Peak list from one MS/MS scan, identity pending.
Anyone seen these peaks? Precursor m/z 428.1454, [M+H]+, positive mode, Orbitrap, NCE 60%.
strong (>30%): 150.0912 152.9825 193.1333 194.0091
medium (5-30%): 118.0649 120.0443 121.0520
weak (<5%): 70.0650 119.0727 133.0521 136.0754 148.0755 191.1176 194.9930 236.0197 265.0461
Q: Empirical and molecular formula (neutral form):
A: C22H25N3O2S2
Q: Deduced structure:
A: COc1ccccc1N1CCN(C(=O)CCc2sc(C)nc2-c2cccs2)CC1
